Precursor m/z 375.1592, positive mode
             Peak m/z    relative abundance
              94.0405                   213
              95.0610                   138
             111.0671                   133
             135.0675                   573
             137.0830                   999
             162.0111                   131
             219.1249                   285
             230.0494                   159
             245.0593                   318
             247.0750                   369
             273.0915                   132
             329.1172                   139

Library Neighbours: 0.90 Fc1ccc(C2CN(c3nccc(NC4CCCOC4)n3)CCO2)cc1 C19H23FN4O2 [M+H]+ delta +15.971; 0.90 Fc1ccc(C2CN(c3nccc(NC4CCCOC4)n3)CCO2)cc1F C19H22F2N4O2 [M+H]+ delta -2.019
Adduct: [M+H]+
Formula: C19H23ClN4O2
Fragments: 329.1172 C17H18ClN4O+; 230.0494 C12H9ClN3+; 219.1249 C11H15N4O+; 162.0111 C9H5ClN+; 137.0830 C6H9N4+; 94.0405 C4H4N3+
Smiles: Clc1cccc(C2CN(c3nccc(NC4CCCOC4)n3)CCO2)c1
Name: 2-[2-(3-chlorophenyl)morpholin-4-yl]-N-(oxan-3-yl)pyrimidin-4-amine
Instrument: Bruker timsTOF Pro 2
Collision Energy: 60 eV
Ccs: 193.9
